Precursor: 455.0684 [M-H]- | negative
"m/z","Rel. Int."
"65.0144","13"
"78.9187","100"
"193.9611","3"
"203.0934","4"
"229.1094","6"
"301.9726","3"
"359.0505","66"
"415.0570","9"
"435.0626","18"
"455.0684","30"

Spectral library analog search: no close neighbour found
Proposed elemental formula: C19H20BrF3N4O
Which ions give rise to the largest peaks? 435.0626 C19H18BrF2N4O-, 359.0505 C16H16BrN4O-, 78.9187 Br-
Identify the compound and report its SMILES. O=C(c1cc2n(n1)C(C(F)(F)F)CC(c1ccc(Br)cc1)N2)N1CCCCC1
Instrument: Orbitrap ID-X, MSn scans merged into one pseudo-MS2
Energy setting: NCE 20/30/40/60 merged
